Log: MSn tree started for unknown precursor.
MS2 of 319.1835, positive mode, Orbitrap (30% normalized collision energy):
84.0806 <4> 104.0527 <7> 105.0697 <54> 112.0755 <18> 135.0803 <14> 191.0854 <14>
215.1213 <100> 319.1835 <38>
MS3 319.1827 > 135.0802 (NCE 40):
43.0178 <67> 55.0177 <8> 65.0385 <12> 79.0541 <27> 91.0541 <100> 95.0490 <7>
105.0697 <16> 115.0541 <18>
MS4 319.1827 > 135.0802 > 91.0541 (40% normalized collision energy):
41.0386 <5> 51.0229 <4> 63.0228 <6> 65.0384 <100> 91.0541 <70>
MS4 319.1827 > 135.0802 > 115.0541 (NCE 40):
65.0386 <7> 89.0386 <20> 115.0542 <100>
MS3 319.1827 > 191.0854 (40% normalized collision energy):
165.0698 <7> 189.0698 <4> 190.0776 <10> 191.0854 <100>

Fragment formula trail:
C18H27N2OS+ -(C9H16N2S)-> C9H11O+ -(C2H4O)-> C7H7+
C18H27N2OS+ -(C9H16N2S)-> C9H11O+ -(H4O)-> C9H7+
Adduct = [M+H]+
Formula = C18H26N2OS
Smiles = CC(c1ccccc1)N1CCCC(C(=O)N2CCSCC2)C1
